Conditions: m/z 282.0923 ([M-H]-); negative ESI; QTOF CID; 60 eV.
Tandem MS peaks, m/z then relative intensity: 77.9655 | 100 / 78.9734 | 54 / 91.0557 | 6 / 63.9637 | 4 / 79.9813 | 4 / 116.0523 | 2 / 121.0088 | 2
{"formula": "C12H17N3O3S", "rdbe": "6", "groups": "amide, sulfonamide, benzene ring, piperazine", "smiles": "C1CN(S(N)(=O)=O)CCN1C(=O)c1cccc(C)c1"}
